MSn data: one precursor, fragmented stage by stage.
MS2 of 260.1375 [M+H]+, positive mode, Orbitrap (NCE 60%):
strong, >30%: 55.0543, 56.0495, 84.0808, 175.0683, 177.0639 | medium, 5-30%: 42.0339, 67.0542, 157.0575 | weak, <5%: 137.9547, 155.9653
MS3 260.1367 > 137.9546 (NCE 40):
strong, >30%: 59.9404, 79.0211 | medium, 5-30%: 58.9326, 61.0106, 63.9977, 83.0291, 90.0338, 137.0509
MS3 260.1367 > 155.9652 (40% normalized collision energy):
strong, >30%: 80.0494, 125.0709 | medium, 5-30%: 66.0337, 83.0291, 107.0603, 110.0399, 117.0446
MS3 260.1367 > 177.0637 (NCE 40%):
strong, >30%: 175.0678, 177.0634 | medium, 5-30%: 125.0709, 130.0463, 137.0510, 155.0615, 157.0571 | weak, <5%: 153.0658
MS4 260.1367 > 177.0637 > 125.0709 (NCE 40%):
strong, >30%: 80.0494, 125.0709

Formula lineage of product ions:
C12H17F3N3+ -(C5H9N)-> C7H8F3N2+
- Molecular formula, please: C12H16F3N3
- Canonical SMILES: CN(c1ccnc(C(F)(F)F)c1)C1CCNCC1
